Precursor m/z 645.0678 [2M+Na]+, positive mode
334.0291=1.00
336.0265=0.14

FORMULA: C12H13N3O3S2
FRAGMENTS: 334.0291 C12H13N3NaO3S2+
INSTRUMENT: Bruker timsTOF Pro 2
COLLISION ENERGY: 20 eV
CCS: 237.8
